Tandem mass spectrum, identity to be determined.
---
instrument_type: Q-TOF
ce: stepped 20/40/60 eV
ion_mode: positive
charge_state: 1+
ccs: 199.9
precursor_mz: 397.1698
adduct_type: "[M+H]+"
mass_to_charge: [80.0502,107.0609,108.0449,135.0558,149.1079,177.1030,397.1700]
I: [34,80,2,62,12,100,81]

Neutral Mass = 396.1620
Formula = C21H24N4O2S
Rdbe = 12
Smiles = c1(OC)ccc(C)cc1-c1csc(NC(=O)c2cnn(C(C)C)c2C2CC2)n1
